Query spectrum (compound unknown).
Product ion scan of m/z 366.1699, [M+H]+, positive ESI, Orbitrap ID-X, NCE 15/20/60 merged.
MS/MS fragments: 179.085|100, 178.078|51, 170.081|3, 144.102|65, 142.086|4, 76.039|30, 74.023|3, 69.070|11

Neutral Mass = 365.1627
Precursor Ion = C22H24NO4+
Formula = C22H23NO4
Smiles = O=C(O)CN(C(=O)OCC1c2ccccc2-c2ccccc21)C1CCCC1
Name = N-Fmoc-N-cyclopentylglycine
